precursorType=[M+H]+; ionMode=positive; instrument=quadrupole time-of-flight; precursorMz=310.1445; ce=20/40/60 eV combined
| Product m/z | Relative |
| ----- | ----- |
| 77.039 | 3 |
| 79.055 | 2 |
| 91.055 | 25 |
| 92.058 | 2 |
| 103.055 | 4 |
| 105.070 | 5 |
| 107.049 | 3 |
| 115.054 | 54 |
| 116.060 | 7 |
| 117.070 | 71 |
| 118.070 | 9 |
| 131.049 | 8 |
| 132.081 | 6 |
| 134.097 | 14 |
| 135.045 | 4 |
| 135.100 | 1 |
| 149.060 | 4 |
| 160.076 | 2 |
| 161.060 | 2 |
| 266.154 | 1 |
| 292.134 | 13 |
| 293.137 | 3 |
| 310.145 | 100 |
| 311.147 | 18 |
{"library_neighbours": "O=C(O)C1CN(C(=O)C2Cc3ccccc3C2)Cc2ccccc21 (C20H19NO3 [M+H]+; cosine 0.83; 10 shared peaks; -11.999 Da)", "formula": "C19H19NO3", "fragments": "117.070 C9H9+; 115.054 C9H7+; 91.055 C7H7+", "smiles": "C(Cc1ccc(C(=O)O)cc1)C(=O)N1Cc2ccccc2C1C"}
